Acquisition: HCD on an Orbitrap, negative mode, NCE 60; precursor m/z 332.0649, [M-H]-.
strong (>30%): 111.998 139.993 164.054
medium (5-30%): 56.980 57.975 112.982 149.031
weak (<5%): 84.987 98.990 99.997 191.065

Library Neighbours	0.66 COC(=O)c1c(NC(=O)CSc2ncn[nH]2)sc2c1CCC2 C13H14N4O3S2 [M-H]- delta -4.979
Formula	C14H15N5OS2
Fragments	164.054 C9H10NS-; 149.031 C8H7NS-; 139.993 C4H2N3OS-; 111.998 C3H2N3S-; 84.987 C2HN2S-; 57.975 CNS-; 56.980 C2HS-
Smiles	CC1CCc2c(sc(NC(=O)CSc3ncn[nH]3)c2C#N)C1
